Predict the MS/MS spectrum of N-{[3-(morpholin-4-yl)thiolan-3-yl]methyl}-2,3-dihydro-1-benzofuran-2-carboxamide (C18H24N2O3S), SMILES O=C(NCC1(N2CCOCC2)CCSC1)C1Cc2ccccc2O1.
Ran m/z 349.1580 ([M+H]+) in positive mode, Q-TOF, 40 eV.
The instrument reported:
99.0267;100,
88.0754;8,
101.0227;6,
119.0499;5,
131.0863;4,
91.0548;3
CCS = 179.4
